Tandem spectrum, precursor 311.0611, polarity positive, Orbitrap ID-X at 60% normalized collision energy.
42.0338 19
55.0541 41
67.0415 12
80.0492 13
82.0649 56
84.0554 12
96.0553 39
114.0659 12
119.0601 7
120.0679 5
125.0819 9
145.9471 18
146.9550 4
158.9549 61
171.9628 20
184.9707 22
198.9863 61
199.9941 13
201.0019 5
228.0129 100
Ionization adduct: [M+H]+
Formula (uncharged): C11H15BrN6
Elemental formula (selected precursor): C11H16BrN6+
Major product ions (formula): 228.0129 C8H11BrN3+, 198.9863 C7H8BrN2+, 158.9549 C4H4BrN2+, 82.0649 C5H8N+, 55.0541 C4H7+
Which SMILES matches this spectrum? Cn1ncnc1CN1CC(Cn2cc(Br)cn2)C1
Compound: 5-({3-[(4-bromo-1H-pyrazol-1-yl)methyl]azetidin-1-yl}methyl)-1-methyl-1H-1,2,4-triazole
